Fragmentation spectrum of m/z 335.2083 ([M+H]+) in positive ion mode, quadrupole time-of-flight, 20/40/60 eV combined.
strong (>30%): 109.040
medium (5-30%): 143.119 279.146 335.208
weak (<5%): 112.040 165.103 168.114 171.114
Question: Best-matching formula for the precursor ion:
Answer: C17H27N4O3+
Question: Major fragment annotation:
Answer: 279.146 C13H19N4O3+; 165.103 C9H13N2O+; 143.119 C7H15N2O+; 109.040 C5H5N2O+
Question: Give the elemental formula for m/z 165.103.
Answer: C9H13N2O+
Question: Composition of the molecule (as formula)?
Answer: C17H26N4O3
Question: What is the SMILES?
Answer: CCCN(C(=O)c1cn(C(C)(C)C)nc1C)C1CC(=O)N(C)C1=O
